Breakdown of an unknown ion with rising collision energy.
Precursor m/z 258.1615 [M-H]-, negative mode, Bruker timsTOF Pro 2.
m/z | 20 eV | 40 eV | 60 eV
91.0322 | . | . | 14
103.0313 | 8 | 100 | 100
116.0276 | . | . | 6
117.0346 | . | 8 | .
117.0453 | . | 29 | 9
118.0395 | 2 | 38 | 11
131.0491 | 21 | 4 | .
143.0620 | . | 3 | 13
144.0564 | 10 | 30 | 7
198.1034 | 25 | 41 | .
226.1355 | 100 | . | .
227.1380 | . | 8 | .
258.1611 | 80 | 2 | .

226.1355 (C14H16N3-) is most intense at low collision energy but is overtaken by 103.0313 (C6H3N2-) at high collision energy.
Q: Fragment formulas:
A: 226.1355 C14H16N3-; 198.1034 C12H12N3-; 144.0564 C8H6N3-; 143.0620 C9H7N2-; 118.0395 C6H4N3-; 117.0453 C7H5N2-; 103.0313 C6H3N2-; 91.0322 C5H3N2-
Q: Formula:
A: C15H21N3O
Q: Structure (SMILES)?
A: COCCC1(CNc2ccc(C#N)nc2)CCCC1
